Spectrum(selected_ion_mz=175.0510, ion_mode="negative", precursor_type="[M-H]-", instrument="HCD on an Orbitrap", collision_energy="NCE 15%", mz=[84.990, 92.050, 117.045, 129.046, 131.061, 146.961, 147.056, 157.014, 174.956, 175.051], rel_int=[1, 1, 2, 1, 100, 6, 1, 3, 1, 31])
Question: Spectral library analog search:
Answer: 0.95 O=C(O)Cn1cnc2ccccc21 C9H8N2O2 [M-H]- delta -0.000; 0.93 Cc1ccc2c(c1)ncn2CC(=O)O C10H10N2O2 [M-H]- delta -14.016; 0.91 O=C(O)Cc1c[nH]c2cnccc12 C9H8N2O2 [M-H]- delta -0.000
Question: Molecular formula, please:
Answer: C9H8N2O2
Question: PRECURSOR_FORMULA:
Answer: C9H7N2O2-
Question: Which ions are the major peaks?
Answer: 131.061 C8H7N2-
Question: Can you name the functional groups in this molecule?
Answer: carboxylic acid, benzene ring, imidazole
Question: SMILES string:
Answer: Cn1cnc2cccc(C(=O)O)c21
